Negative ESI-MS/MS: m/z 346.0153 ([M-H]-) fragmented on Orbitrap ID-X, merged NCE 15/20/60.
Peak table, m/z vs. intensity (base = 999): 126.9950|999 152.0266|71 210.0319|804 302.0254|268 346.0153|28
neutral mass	347.0230
formula	C13H14ClNO6S
precursor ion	C13H13ClNO6S-
fragments	302.0254 C12H13ClNO4S-; 210.0319 C10H9ClNO2-; 152.0266 C8H7ClN-; 126.9950 C6H4ClO-
smiles	O=C(O)C1CS(=O)(=O)CCN1C(=O)COc1ccccc1Cl
